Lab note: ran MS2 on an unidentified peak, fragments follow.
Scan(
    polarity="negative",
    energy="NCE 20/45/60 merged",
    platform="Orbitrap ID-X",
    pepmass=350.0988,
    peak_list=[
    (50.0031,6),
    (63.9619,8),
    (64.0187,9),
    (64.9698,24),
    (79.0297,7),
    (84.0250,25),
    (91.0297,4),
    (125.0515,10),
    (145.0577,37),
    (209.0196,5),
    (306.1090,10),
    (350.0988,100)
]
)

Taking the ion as [M-H]-, the neutral mass is 350.0988 + 1.0073 = 351.1061 Da.
Entry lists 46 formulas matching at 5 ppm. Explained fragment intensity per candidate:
C13H19F2N3O4S -1.0 ppm, 93%
C11H13F4N7O2 -1.7 ppm, 78%
C12H17F3N5O2P -3.2 ppm, 78%
C10H20F3N3O5S -4.3 ppm, 72%
With C13H19F2N3O4S, the peak at m/z 64.9698 becomes HO2S-; with C11H13F4N7O2 it stays unassigned.
Chosen: C13H19F2N3O4S. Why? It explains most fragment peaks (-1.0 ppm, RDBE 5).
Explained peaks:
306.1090 C12H18F2N3O2S-, loss of carbon dioxide (CO2)
209.0196 C6H7F2N2O2S-, loss of C7H11NO2
145.0577 C6H7F2N2-, loss of C7H11NO4S
125.0515 C6H6FN2-, loss of C7H12FNO4S
91.0297 C5H3N2-, loss of C8H15F2NO4S
64.9698 HO2S-, loss of C13H17F2N3O2
63.9619 O2S-, loss of C13H18F2N3O2
Possible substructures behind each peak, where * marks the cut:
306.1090 *CC1CCCN(S(=O)(=O)c2c(C(F)F)c(C)nn2C)C1
209.0196 *S(=O)(=O)c1c(C(F)F)c(C)nn1C
145.0577 *c1c(C(F)F)c(C)nn1C
91.0297 *c1c(C)nn(C)c1*
Pretty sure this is Cc1nn(C)c(S(=O)(=O)N2CCCC(CC(=O)O)C2)c1C(F)F - formula checks out as C13H19F2N3O4S.
